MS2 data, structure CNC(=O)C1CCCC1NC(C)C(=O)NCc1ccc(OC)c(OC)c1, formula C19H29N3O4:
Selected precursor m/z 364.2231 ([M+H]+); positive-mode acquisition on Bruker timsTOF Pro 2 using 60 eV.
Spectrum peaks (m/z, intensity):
151.075 (999), 107.049 (439), 135.044 (149), 79.055 (124), 77.039 (100), 91.054 (84), 90.047 (77), 95.050 (58)
CCS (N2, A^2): 191.5
